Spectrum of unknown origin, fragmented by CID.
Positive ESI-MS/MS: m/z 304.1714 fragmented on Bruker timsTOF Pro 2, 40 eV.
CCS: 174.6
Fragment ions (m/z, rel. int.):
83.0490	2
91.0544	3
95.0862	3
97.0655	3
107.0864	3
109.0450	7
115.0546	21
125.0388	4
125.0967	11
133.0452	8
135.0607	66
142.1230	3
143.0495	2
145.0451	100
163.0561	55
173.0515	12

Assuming [M+H]+, subtracting the adduct gives 304.1714 - 1.0073 = 303.1641 Da for the neutral.
Searched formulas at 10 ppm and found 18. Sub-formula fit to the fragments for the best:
C9H24F2N5O2P +1.8 ppm, 65%
C18H22FNO2 +2.2 ppm, 94%
C8H20F3N7O2 +3.5 ppm, 58%
C11H19F2N7O +7.3 ppm, 31%
C13H20F3N5 -9.8 ppm, 26%
Record: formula C18H22FNO2; mass accuracy +2.2 ppm; RDBE 8; chosen by fragment support.
So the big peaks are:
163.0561 C10H8FO+, loss of C8H15NO
145.0451 C10H6F+, loss of C8H17NO2
135.0607 C9H8F+, loss of C9H15NO2
125.0967 C8H13O+, loss of C10H10FNO
115.0546 C9H7+, loss of C9H16FNO2
Final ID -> CC1(C)C(NC(=O)C2CC2c2ccc(F)cc2)C2CCOC21 | C18H22FNO2
